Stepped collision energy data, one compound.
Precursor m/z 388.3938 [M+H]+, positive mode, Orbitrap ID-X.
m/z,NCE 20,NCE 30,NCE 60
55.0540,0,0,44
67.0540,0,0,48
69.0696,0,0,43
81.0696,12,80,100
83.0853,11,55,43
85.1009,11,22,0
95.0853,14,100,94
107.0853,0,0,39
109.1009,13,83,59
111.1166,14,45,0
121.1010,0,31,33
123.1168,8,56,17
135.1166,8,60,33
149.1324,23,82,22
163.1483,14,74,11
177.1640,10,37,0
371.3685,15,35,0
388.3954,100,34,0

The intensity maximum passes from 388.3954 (C27H50N+) at low energy to 81.0696 (C6H9+) at high energy.
Q: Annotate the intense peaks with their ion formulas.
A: 371.3685 C27H47+; 177.1640 C13H21+; 163.1483 C12H19+; 149.1324 C11H17+; 135.1166 C10H15+; 123.1168 C9H15+; 121.1010 C9H13+; 111.1166 C8H15+
Q: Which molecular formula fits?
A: C27H49N
Q: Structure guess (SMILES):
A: CC(C)CCCC(C)C1CCC2C3CCC4CC(N)CCC4(C)C3CCC12C
